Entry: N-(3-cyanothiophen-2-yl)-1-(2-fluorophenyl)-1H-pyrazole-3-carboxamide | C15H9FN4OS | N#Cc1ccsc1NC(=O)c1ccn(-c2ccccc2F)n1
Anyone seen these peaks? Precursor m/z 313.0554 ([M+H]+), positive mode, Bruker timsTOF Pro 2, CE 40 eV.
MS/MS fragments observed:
big peaks (>30%): 189.0468 [C10H6FN2O+] | mid-size peaks (5-30%): 126.0016 [C5H4NOS+]	134.0409	141.0455	160.0447 [C9H5FN2+]	161.0513 [C9H6FN2+]	188.0629 [C10H7FN3+]	295.0458 [C15H8FN4S+] | small peaks (<5%): 107.0301	313.0564 [C15H10FN4OS+]
Collision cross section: 171.7
